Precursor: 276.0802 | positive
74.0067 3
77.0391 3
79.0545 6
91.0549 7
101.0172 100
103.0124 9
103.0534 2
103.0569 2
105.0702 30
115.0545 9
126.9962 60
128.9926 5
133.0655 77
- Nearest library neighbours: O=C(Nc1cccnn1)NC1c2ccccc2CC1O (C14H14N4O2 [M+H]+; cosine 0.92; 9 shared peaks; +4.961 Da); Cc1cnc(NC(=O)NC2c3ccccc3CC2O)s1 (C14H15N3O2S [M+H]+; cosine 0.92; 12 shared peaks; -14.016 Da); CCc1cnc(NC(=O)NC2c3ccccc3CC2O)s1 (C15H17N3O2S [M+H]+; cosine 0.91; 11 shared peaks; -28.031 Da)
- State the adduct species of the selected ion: [M+H]+
- Candidate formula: C13H13N3O2S
- Substructure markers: 91.0549 = benzyl/tropylium, 77.0391 = phenyl
- SMILES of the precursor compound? O=C(Nc1nccs1)NC1c2ccccc2CC1O
- MS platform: Bruker timsTOF Pro 2
- CE: 40 eV
- CCS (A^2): 157.7
